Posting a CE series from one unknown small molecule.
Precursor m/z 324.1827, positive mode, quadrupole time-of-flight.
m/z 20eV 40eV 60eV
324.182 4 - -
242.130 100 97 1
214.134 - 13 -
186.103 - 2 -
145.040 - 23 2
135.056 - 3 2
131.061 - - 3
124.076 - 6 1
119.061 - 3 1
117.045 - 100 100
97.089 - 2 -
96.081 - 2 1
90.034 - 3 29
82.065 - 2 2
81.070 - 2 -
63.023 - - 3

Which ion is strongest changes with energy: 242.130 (C14H16N3O+) at the low end, 117.045 (C7H5N2+) at the high end.
{"adduct": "[M+H]+", "fragments": "242.130 C14H16N3O+; 214.134 C13H16N3+; 145.040 C8H5N2O+; 117.045 C7H5N2+; 90.034 C6H4N+", "formula": "C18H21N5O", "smiles": "Cc1cnn(CC2CCCCN2C(=O)c2ccc(C#N)c(C)n2)c1"}
